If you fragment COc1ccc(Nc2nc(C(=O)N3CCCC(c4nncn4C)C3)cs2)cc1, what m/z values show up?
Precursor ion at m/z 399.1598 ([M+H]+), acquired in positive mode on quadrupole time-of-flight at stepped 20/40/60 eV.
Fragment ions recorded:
399.1611 Th / 999 <C19H23N6O2S+>
233.0383 Th / 349
165.0249 Th / 244
205.0437 Th / 241 <C10H9N2OS+>
190.0197 Th / 79
134.0616 Th / 77
150.1029 Th / 66 <C8H12N3+>
164.0173 Th / 57 <C8H6NOS+>
